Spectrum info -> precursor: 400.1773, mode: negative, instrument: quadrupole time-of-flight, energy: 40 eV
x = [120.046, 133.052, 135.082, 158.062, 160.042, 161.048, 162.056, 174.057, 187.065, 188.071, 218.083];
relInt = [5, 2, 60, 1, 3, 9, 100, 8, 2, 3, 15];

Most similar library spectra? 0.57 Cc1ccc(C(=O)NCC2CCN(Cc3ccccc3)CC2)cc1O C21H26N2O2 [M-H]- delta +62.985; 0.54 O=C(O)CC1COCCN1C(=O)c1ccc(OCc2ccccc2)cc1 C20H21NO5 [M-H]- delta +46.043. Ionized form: [M+HCOO]-. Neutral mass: 355.1784. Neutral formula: C21H25NO4. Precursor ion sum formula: C22H26NO6-. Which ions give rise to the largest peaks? 218.083 C12H12NO3-, 174.057 C10H8NO2-, 162.056 C9H8NO2-, 161.048 C9H7NO2-, 135.082 C9H11O-, 120.046 C7H6NO-. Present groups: lactam; alcohol; benzene ring. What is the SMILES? c1c(OCC(O)COc2c(C)ccc(C)c2C)ccc2c1NC(=O)CC2. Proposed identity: 7-[2-hydroxy-3-(2,3,6-trimethylphenoxy)propoxy]-1,2,3,4-tetrahydroquinolin-2-one.
